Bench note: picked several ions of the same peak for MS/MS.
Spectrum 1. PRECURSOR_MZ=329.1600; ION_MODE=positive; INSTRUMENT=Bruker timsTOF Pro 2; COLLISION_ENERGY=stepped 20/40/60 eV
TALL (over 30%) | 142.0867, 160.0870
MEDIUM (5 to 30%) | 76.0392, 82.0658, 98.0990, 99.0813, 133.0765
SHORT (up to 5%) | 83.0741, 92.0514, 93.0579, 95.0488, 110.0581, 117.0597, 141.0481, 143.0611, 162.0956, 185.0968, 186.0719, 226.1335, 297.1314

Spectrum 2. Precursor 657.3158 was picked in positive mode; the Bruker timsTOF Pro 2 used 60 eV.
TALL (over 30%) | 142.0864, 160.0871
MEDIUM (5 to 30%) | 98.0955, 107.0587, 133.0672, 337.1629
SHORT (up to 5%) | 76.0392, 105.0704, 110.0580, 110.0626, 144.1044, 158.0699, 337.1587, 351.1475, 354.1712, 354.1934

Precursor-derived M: 328.1527 from 329.1600 as [M+H]+; 328.1543 from 657.3158 as [2M+H]+.
1. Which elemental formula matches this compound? C17H20N4O3
2. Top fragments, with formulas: from the [M+H]+ precursor, 160.0870 C9H10N3+; 142.0867 C7H12NO2+; 99.0813 C6H11O+; 82.0658 C5H8N+; 76.0392 C2H6NO2+
3. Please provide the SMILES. COC(=O)NC1(C(=O)Nc2ccc(-c3cc[nH]n3)cc2)CCCC1
4. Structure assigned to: methyl N-(1-{[4-(1H-pyrazol-3-yl)phenyl]carbamoyl}cyclopentyl)carbamate
